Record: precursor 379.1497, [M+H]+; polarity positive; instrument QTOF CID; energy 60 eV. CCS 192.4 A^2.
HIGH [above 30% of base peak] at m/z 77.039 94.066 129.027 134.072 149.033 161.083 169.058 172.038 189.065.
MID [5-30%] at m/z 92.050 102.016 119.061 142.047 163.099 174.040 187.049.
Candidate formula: C17H17F3N6O. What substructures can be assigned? amide, pyridine, imidazole, pyrazole, trifluoromethyl. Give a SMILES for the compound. C1CC(C(=O)Nc2cnc3c(c2)c(C)nn3C)Cc2cnc(C(F)(F)F)n21.
